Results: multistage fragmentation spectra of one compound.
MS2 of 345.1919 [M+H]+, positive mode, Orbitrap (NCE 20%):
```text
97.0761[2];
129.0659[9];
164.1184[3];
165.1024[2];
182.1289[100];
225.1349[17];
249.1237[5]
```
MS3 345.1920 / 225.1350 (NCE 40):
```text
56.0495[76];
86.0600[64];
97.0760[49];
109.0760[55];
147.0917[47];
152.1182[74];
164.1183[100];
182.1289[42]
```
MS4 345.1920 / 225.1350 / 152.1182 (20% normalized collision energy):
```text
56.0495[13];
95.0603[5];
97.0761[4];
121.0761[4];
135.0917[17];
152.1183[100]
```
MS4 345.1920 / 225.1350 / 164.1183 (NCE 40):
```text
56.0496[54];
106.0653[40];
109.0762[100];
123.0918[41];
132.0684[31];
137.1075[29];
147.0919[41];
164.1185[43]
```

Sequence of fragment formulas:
C18H25N4O3+, minus C8H8O gives C10H17N4O2+, minus C2H3NO2 gives C8H14N3+
C18H25N4O3+, minus C8H8O gives C10H17N4O2+, minus CH3NO2 gives C9H14N3+
FORMULA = C18H24N4O3
SMILES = Cc1c(C2OCCC2NC(=O)NC(C)c2cccc(O)c2)cnn1C
